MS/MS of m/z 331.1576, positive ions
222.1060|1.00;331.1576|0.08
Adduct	[M+H]+
Candidate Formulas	C14H20F2N4O3 (-0.1 ppm), C18H23N2O2P (+1.8 ppm), C17H22N4OS (-3.4 ppm), C17H19FN4O2 (+3.4 ppm); 24 CHNOPSFCl formulas within 5 ppm
Formula	C17H22N4OS
Fragments	222.1060 C11H16N3S+
Smiles	Cc1cnccc1OCC1CCN(c2nc(C3CC3)ns2)CC1
Name	4-{[1-(3-cyclopropyl-1,2,4-thiadiazol-5-yl)piperidin-4-yl]methoxy}-3-methylpyridine
Instrument	Orbitrap ID-X
Collision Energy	NCE 15
